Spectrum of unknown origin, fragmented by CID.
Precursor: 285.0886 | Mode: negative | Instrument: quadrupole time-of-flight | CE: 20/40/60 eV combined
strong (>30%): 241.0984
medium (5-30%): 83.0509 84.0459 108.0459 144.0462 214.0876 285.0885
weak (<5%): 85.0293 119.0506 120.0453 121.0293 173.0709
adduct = [M-H]-
neutral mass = 286.0954
formula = C15H14N2O4
groups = carboxylic acid, amide, benzene ring
smiles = O=C(O)C1(C(=O)NCc2coc(-c3ccccc3)n2)CC1
